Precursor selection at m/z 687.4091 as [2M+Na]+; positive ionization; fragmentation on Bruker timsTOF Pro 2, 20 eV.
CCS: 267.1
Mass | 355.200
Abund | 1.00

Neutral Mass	332.2100
Formula	C19H28N2O3
